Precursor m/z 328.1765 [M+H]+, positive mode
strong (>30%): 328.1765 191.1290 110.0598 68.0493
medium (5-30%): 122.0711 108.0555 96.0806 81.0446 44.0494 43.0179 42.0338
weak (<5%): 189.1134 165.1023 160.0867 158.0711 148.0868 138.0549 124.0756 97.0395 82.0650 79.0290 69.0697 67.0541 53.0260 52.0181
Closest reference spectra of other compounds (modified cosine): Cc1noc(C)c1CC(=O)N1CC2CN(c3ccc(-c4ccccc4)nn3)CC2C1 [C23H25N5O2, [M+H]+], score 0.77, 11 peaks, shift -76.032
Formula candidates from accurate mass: C17H21N5O2 (-0.9 ppm), C16H25NO6 (+3.2 ppm), C12H24F3N5S (-3.8 ppm); 14 CHNOPSFCl formulas within 5 ppm
Which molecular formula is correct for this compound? C17H21N5O2
Annotated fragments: 191.1290 C10H15N4+, 122.0711 C6H8N3+, 110.0598 C6H8NO+, 108.0555 C5H6N3+, 68.0493 C4H6N+, 44.0494 C2H6N+, 43.0179 C2H3O+, 42.0338 C2H4N+
Compound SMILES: Cc1noc(C)c1CC(=O)N1CC2CN(c3cnccn3)CC2C1
Instrument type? Orbitrap ID-X, MSn scans merged into one pseudo-MS2
CE: merged NCE 20/40/45/60
